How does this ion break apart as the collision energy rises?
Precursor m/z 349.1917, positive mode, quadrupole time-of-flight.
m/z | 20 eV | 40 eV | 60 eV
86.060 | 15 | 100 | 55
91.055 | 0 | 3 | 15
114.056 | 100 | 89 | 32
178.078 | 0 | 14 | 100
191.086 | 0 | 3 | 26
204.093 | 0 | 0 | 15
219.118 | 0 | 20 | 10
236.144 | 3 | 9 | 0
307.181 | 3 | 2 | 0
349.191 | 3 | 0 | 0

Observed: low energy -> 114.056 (C5H8NO2+) base peak; high energy -> 178.078 (C14H10+) base peak.
Q: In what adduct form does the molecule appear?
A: [M+H]+
Q: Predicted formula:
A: C22H24N2O2
Q: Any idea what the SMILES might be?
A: CC(=O)N(C)CC(=O)NCC1CC2c3ccccc3C1c1ccccc12
